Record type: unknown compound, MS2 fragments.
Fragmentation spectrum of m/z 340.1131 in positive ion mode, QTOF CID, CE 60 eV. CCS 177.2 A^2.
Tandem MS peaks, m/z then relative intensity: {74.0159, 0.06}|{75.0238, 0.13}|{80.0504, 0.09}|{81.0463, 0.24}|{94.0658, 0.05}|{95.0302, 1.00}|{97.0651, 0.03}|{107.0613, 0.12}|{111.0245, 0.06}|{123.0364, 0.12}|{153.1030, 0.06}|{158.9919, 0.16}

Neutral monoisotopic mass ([M+H]+): 340.1131 - 1.0073 = 339.1058 Da
75 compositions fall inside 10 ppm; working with C15H18FN3O3S (+1.6 ppm; RDBE 8).
The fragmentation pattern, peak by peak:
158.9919 C6H4FO2S+, loss of C9H15N3O
97.0651 C6H9O+, loss of C9H10FN3O2S
95.0302 C6H4F+, loss of C9H15N3O3S
Matched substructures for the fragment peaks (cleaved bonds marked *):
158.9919 *S(=O)(=O)c1ccccc1F
97.0651 *CC1CCCOC1*
95.0302 *c1ccccc1F
Assigned: 2-fluoro-N-{[(2R,3S)-2-(1H-pyrazol-4-yl)oxan-3-yl]methyl}benzene-1-sulfonamide / C15H18FN3O3S / O=S(=O)(NCC1CCCOC1c1cn[nH]c1)c1ccccc1F
